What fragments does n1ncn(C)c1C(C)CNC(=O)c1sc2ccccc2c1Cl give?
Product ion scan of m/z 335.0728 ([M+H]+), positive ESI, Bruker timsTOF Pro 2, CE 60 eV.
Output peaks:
mz|Abundance|label
83.0610|29|
110.0721|53|C5H8N3+
123.0004|337|
124.0879|227|C6H10N3+
132.0035|198|C8H4S+
166.9723|999|C8H4ClS+
194.9676|505|C9H4ClOS+
CCS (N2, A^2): 177.2
